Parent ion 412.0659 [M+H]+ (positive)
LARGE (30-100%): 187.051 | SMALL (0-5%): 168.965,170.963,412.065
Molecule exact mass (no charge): 411.0582. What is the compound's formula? C20H18BrN3O2. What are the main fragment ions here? 187.051 C10H7N2O2+, 168.965 C7H6Br+. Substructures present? amide, benzene ring, aryl bromide. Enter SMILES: Cc1noc(-c2ccc(C(=O)N(Cc3cccc(Br)c3)C3CC3)cc2)n1. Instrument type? Bruker timsTOF Pro 2. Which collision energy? 20 eV. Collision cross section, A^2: 195.9.
